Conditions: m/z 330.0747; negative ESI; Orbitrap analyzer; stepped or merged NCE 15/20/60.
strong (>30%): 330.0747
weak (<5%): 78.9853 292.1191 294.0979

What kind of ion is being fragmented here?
[M+Cl]-
Determine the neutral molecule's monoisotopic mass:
295.1054
Which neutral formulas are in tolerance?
C12H19F2NO3S (-0.2 ppm), C8H18N5O5P (+2.5 ppm), C9H17F4NO5 (+3.4 ppm); 14 CHNOPSFCl formulas within 5 ppm
From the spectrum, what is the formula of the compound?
C12H19F2NO3S
Any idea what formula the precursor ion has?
C12H19ClF2NO3S-
Which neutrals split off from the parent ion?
ClH (hydrogen chloride) to 294.0979
Annotation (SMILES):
FC1(F)CCCC(C(=O)NCC2(S(C)(=O)=O)CC2)C1
